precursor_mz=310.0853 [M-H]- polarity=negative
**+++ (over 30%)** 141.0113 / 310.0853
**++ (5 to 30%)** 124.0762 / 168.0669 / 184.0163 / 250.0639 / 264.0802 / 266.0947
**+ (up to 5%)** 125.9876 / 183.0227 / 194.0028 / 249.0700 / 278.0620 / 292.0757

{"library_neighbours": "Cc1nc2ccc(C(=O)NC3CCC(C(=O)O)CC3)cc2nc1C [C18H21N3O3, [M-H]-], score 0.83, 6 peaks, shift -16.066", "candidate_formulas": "C15H18ClNO4 (+0.5 ppm), C11H19FNO6P (-2.7 ppm), C10H14N7O3P (+9.7 ppm); 49 CHNOPSFCl formulas within 10 ppm", "formula": "C15H18ClNO4", "fragments": "250.0639 C13H13ClNO2-, 168.0669 C8H10NO3-, 141.0113 C7H6ClO-", "smiles": "COc1cc(C(=O)NC2CCC(C(=O)O)CC2)ccc1Cl", "name": "4-(4-chloro-3-methoxybenzamido)cyclohexane-1-carboxylic acid", "instrument": "Bruker timsTOF Pro 2", "collision_energy": "40 eV", "ccs": "179.8"}
